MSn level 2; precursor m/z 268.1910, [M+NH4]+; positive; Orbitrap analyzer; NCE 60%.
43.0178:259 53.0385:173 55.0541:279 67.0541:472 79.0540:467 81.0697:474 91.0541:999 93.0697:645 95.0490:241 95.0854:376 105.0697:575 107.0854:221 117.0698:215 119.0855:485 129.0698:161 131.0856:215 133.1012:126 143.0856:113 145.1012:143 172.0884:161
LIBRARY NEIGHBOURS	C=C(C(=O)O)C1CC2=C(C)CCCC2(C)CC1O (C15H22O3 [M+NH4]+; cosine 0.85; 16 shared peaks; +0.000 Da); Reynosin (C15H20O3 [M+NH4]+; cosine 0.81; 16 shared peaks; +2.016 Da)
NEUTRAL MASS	250.1569
FORMULA	C15H22O3
SMILES	C=CC(C)(O)CCC=C(C)C1CC=C(C)C(=O)O1
